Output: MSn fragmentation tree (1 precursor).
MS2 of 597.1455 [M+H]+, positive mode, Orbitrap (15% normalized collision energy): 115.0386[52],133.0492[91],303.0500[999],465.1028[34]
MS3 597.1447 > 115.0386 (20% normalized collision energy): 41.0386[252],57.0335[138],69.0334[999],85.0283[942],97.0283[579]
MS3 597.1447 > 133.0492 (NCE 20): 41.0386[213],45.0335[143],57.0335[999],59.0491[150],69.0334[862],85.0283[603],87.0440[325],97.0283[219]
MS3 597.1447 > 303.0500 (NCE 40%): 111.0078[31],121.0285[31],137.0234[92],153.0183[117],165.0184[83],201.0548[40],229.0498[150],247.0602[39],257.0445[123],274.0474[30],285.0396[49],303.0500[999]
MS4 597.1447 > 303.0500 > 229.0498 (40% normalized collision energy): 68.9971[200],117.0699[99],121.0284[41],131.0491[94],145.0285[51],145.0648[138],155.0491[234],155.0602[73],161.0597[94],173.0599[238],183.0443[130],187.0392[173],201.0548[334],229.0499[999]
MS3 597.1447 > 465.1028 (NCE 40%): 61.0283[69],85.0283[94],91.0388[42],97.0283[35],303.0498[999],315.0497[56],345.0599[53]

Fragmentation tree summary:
C26H29O16+ -(C21H22O13)-> C5H7O3+
C26H29O16+ -(C21H20O12)-> C5H9O4+
C26H29O16+ -(C11H18O9)-> C15H11O7+
C26H29O16+ -(C5H8O4)-> C21H21O12+
FORMULA	C26H28O16
CLASS	Flavonoids / Flavonoid glycosides
SMILES	O=c1c(OC2OC(CO)C(O)C(O)C2OC2OCC(O)(CO)C2O)c(-c2ccc(O)c(O)c2)oc2cc(O)cc(O)c12
MAIN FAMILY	Asteraceae
